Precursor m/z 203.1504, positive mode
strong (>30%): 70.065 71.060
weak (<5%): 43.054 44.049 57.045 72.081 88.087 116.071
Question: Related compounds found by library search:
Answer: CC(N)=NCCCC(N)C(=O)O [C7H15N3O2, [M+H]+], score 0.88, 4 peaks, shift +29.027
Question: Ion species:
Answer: [M+H]+
Question: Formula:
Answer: C8H18N4O2
Question: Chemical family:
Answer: Organic acids and derivatives > Carboxylic acids and derivatives > Amino acids, peptides, and analogues
Question: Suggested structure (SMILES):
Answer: N(CCCC(N)C(=O)O)C(=NC)NC
Question: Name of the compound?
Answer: Symmetric dimethylarginine
Question: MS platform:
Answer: Orbitrap ID-X
Question: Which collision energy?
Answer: NCE 60
